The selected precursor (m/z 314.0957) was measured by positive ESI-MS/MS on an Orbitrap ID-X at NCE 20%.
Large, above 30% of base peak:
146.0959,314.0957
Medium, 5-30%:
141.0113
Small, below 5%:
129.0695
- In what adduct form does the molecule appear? [M+H]+
- Exact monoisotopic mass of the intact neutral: 313.0885
- Which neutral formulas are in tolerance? C16H15N3O2S (-0.2 ppm), C10H14F3N3O5 (-0.4 ppm), C14H17FNO4P (+1.6 ppm), C12H18ClF2NO4 (-2.6 ppm), C7H15F4N3O6 (-4.1 ppm); 26 CHNOPSFCl formulas within 5 ppm
- what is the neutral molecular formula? C16H15N3O2S
- Output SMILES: c1cccc(C2CCC3C(=O)N(c4cc(C)ns4)C(=O)N32)c1
